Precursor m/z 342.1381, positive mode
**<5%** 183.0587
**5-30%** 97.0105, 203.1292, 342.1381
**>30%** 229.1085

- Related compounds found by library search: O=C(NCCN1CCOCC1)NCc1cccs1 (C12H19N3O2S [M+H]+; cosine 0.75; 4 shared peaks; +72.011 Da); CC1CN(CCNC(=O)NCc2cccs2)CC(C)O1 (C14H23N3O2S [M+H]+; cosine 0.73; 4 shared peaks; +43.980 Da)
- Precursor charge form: [M+H]+
- Formula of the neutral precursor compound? C17H19N5OS
- What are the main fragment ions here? 229.1085 C12H13N4O+; 203.1292 C11H15N4+; 183.0587 C8H11N2OS+; 97.0105 C5H5S+
- Structure, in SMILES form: Cc1cc(-c2cccnc2)nn1CCNC(=O)NCc1cccs1
- Instrument: Orbitrap ID-X
- Collision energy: NCE 15
